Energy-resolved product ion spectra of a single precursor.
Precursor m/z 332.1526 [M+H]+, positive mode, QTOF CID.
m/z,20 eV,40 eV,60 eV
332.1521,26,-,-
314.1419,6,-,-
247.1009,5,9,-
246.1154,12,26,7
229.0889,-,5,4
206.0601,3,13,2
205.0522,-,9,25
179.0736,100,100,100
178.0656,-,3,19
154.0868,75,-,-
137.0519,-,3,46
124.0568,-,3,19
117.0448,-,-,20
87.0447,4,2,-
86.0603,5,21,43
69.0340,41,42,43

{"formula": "C16H18FN5O2", "smiles": "O=C(CCCNC(=O)C1CC1)Nc1nc(-c2ccccc2F)n[nH]1"}
